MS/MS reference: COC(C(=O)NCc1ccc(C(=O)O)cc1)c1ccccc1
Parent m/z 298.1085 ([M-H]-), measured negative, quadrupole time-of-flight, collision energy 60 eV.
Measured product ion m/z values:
strong (>30%): 116.0512 [C8H6N-] 117.0340 [C8H5O-] 131.0361
medium (5-30%): 104.0519 [C7H6N-] 144.0422 192.0796
weak (<5%): 107.0501 [C7H7O-] 134.0385 [C8H6O2-]
CCS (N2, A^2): 185.1
